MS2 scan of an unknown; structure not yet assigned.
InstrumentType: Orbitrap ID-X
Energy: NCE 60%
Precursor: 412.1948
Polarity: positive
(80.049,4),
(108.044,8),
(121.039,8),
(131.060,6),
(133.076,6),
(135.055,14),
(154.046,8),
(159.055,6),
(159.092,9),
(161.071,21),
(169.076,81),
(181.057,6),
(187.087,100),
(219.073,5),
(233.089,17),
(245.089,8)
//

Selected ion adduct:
[M+H]+
Exact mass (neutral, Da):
411.1871
Which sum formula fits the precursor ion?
C22H24F2N5O+
Exercise: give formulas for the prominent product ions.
233.089 C13H11F2N2+; 187.087 C11H11N2O+; 169.076 C11H9N2+; 161.071 C9H9N2O+; 135.055 C7H7N2O+
Neutral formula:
C22H23F2N5O
In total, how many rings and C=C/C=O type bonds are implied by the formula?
13
Putative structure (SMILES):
CN(C)C(=O)c1cccnc1N1CCC(c2ncc(-c3ccc(F)c(F)c3)[nH]2)CC1
